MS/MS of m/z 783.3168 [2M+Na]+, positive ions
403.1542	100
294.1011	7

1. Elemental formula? C21H21FN4O2
2. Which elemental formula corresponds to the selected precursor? C42H42F2N8NaO4+
3. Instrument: Bruker timsTOF Pro 2
4. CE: 20/40/60 eV combined
5. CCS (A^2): 290.8
